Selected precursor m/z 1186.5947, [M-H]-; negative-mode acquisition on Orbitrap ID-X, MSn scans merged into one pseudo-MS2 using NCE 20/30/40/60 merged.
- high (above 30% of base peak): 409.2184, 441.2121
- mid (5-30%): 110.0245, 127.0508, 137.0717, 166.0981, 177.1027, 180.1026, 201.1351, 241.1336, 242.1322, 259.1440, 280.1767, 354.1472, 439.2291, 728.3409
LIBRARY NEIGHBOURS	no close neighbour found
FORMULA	C54H85N13O15S
RDBE	19
CLASS	Organic acids and derivatives > Peptidomimetics > Hybrid peptides
GROUPS	carboxylic acid, amide, lactam, alcohol, primary amine, thioether, benzene ring
SMILES	S(C)CCC(NC(=O)C(CC(C)C)NC(=O)CNC(=O)C(NC(=O)C(Cc1ccccc1)NC(=O)C(C)NC(=O)C(CC(=O)O)NC(=O)C(CCCCN)NC(=O)C(CO)NC(=O)C1CCCN1C(=O)C1CCC(=O)N1)C(C)CC)C(N)=O
NAME	Eledoisin
